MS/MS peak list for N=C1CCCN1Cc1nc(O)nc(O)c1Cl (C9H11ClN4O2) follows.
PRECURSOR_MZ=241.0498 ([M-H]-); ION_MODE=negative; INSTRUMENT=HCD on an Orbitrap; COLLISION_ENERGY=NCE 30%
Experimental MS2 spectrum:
41.998 36
65.998 9
144.980 100
198.043 72
241.049 78
